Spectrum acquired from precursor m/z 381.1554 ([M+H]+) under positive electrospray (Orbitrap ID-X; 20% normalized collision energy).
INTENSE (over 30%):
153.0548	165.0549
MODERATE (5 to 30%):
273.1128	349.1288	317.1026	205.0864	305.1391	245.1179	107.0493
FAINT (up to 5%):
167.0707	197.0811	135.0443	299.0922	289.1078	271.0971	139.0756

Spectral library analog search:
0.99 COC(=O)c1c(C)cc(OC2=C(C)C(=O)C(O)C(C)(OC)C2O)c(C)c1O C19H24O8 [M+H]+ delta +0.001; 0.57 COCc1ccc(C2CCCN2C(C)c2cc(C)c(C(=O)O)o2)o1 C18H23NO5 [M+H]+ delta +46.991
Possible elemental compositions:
C10H18F2N10O4 (+0.2 ppm), C19H24O8 (+2.6 ppm), C15H29ClF3O3P (-3.6 ppm); 53 CHNOPSFCl formulas within 5 ppm
Chemical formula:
C19H24O8
Determine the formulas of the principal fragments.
349.1288 C18H21O7+; 317.1026 C17H17O6+; 273.1128 C16H17O4+; 165.0549 C9H9O3+; 153.0548 C8H9O3+
Chemical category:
Benzenoids > Benzene and substituted derivatives > Benzoic acids and derivatives
Identify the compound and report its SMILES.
c1(C(=O)OC)c(C)cc(O)c(C)c1OC1C(=O)C(C)=C(O)C(O)C1(C)OC
Identified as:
methyl 2-(4,5-dihydroxy-6-methoxy-3,6-dimethyl-2-oxocyclohex-3-en-1-yl)oxy-4-hydroxy-3,6-dimethylbenzoate
It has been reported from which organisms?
Penicillium roseopurpureum
